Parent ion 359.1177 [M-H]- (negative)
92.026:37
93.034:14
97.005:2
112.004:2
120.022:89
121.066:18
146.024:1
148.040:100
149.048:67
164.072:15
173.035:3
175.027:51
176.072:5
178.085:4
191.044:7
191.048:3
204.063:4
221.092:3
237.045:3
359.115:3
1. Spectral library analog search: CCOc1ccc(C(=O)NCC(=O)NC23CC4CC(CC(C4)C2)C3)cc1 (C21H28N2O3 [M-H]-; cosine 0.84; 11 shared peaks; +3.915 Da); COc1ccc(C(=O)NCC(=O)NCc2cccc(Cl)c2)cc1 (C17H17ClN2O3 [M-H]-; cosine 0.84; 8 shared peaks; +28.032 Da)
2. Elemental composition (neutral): C19H21ClN2O3
3. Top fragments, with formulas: 191.044 C9H7N2O3-; 164.072 C9H10NO2-; 148.040 C8H6NO2-; 121.066 C8H9O-; 93.034 C6H5O-
4. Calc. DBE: 10
5. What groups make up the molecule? amide, benzene ring, aryl chloride
6. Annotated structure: CCOc1ccc(C(=O)NCC(=O)NC(C)c2cccc(Cl)c2)cc1
7. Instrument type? Bruker timsTOF Pro 2
8. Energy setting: 40 eV
9. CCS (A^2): 195.1
